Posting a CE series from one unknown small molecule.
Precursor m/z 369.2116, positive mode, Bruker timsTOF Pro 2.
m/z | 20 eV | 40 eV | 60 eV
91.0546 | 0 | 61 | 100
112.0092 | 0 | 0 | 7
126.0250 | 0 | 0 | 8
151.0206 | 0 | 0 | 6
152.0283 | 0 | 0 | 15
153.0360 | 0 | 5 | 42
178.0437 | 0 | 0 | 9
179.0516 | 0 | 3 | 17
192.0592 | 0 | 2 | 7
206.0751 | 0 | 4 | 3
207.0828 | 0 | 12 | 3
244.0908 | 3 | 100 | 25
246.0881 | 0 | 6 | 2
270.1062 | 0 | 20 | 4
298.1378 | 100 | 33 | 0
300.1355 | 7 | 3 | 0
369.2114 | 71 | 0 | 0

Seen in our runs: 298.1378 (C17H20N3S+) tops the low-energy scan, 91.0546 (C7H7+) tops the high-energy scan.
Adduct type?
[M+H]+
Annotate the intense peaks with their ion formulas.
298.1378 C17H20N3S+; 270.1062 C15H16N3S+; 244.0908 C13H14N3S+; 207.0828 C10H13N3S+; 179.0516 C8H9N3S+; 153.0360 C6H7N3S+; 152.0283 C6H6N3S+; 91.0546 C7H7+
Proposed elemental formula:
C21H28N4S
What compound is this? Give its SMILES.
c1cccc(CSc2cncc(N3CCCC(N4CCCC4)CC3)n2)c1
